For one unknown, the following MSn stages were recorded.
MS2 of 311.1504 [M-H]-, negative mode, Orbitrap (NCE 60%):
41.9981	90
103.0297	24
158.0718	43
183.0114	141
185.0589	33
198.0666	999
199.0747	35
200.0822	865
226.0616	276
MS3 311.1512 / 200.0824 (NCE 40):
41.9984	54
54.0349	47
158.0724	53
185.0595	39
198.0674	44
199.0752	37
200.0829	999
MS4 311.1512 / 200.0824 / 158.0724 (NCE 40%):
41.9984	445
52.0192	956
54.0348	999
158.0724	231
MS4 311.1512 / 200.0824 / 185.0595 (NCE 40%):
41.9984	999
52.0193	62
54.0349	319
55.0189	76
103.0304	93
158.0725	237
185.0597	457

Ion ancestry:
C17H19N4O2-, minus C6H9NO gives C11H10N3O-, minus C2H2O gives C9H8N3-
C17H19N4O2-, minus C6H9NO gives C11H10N3O-, minus CH3 gives C10H7N3O-
1. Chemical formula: C17H20N4O2
2. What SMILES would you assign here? Cc1nc(-c2cccnc2)[nH]c(=O)c1CC(=O)NC(C)C1CC1
